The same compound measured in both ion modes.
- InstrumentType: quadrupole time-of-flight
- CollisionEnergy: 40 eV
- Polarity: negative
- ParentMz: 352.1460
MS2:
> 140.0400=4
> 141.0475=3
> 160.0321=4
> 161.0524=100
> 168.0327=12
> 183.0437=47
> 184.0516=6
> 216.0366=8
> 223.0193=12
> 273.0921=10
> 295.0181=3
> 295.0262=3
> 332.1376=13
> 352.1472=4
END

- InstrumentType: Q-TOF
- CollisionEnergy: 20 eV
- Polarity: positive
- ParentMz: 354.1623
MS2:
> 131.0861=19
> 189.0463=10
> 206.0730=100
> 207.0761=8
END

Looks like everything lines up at 353.1533 from 352.1460 as [M-H]-, 353.1550 from 354.1623 as [M+H]+ neutral.
Best-fit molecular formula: C20H20FN3O2. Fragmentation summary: from the [M-H]- precursor, 332.1376 C20H18N3O2-; 184.0516 C10H6N3O-; 168.0327 C10H4N2O-; 161.0524 C9H6FN2-. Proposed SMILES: O=C(NC(CCCO)c1ccccc1)c1c[nH]nc1-c1ccccc1F.
